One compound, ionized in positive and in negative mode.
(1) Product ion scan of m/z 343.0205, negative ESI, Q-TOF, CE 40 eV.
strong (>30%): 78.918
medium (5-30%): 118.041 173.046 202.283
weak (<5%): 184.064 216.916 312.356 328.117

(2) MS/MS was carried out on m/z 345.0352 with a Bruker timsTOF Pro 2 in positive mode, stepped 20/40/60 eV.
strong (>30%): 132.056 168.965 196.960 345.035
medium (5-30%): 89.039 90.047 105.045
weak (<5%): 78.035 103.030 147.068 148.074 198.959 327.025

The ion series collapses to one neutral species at 344.0278 from 343.0205 as [M-H]-; 344.0279 from 345.0352 as [M+H]+.
What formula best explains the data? C15H13BrN4O. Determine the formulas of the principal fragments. from the [M-H]- precursor, 173.046 C8H5N4O-; 118.041 C6H4N3-; 78.918 Br-. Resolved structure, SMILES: c1(CNC(=O)c2cc(Br)ccc2C)nc2cccnc2[nH]1.
